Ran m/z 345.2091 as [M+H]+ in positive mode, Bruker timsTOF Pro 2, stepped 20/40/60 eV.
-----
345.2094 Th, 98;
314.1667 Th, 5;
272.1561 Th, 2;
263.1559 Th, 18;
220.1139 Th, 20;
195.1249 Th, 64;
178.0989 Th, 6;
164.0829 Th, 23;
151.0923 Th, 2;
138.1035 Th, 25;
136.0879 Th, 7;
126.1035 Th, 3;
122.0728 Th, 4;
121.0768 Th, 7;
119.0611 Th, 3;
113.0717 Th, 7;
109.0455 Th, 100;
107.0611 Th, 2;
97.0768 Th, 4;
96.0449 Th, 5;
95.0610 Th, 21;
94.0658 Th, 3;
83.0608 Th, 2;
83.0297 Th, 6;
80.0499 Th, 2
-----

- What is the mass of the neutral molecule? 344.2012
- Formulas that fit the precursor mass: C16H26F2N4O2 (-1.6 ppm), C19H25FN4O (+1.7 ppm), C9H26F2N10S (-3.6 ppm), C22H24N4 (+5.0 ppm), C18H29FO5 (+5.6 ppm); 32 CHNOPSFCl formulas within 10 ppm
- Molecular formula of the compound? C19H25FN4O
- Which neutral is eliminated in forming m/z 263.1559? C4H6N2
- Connectivity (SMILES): c1cccc(CCC(C)NC2CC(=O)N(C)C2c2ccnn2C)c1F
